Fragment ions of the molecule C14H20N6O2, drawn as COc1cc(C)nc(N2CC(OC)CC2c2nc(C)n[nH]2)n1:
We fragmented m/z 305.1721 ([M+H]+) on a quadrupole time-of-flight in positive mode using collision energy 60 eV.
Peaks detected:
78.034 66 C5H4N+
84.045 62 C4H6NO+
92.037 73 C5H4N2+
93.045 124 C5H5N2+
98.072 139 C4H8N3+
107.061 526 C6H7N2+
121.064 56
123.056 121 C6H7N2O+
134.072 163 C7H8N3+
158.071 53 C9H8N3+
164.082 999 C8H10N3O+
190.098 93 C10H12N3O+
Ion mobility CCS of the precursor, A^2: 168.5
